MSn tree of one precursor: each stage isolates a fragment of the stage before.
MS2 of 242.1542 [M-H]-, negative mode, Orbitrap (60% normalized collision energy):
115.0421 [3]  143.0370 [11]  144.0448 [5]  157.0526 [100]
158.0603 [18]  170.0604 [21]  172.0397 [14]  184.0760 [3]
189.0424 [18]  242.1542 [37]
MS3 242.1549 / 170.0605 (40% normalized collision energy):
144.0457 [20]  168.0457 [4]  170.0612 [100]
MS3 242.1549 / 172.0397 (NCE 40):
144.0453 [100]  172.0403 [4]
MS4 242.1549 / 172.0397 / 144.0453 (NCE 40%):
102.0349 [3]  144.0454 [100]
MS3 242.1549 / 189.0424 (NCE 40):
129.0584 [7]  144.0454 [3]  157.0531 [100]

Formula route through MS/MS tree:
C16H20NO-, minus C5H12 gives C11H8NO-
formula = C16H21NO
name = 2-heptylquinolin-4(1H)-one
smiles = C(CCCCCC)c1cc(=O)c2ccccc2[nH]1
